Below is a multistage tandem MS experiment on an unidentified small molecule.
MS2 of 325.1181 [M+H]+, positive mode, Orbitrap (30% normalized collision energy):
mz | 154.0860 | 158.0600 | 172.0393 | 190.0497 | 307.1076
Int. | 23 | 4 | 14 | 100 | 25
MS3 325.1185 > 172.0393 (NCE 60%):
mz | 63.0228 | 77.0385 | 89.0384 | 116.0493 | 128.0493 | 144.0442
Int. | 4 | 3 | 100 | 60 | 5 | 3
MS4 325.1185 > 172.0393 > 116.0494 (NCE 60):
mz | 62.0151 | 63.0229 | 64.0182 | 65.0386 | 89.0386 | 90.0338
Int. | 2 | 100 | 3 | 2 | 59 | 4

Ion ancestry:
C18H17N2O4+ -(C8H11NO2)-> C10H6NO2+ -(C2O2)-> C8H6N+
formula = C18H16N2O4
smiles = COc1ccc(NC(=O)c2c[nH]c3ccccc3c2=O)c(OC)c1
